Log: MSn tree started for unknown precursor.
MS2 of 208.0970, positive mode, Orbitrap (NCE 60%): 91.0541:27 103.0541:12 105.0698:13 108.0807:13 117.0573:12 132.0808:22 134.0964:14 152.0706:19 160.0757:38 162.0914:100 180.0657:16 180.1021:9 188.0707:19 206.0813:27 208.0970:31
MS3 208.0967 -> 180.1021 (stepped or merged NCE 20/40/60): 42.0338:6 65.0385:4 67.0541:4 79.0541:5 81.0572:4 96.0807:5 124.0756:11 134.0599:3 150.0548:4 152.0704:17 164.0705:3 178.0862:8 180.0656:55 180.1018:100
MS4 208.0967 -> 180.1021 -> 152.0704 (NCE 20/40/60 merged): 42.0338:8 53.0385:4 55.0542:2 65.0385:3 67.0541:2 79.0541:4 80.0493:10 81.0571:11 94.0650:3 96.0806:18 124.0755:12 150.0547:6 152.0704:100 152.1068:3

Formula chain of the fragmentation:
C11H14NO3+ -(CO)-> C10H14NO2+ -(C2H4)-> C8H10NO2+
1. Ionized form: [M+H]+
2. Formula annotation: C11H13NO3
3. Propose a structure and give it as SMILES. Cn1cc(C(=O)O)c2c(c1=O)CCCC2
